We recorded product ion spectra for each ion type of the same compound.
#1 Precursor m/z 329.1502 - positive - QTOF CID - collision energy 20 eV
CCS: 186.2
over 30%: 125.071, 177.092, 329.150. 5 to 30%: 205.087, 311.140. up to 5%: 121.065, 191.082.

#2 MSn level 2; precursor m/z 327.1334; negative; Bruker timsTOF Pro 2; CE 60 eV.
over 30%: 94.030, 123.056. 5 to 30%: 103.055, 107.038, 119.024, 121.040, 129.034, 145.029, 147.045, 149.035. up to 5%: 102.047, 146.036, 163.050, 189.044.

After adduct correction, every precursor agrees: 328.1429 from 329.1502 as [M+H]+, 328.1407 from 327.1334 as [M-H]-.
FORMULA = C18H20N2O4
FRAGMENTS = from the [M+H]+ precursor, 311.140 C18H19N2O3+, 205.087 C12H13O3+, 177.092 C11H13O2+, 125.071 C6H9N2O+
SMILES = COc1ccc(OC)c(C2CC2C(=O)NCc2cc(=O)cc[nH]2)c1
NAME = 2-(2,5-dimethoxyphenyl)-N-[(4-oxo-1,4-dihydropyridin-2-yl)methyl]cyclopropane-1-carboxamide
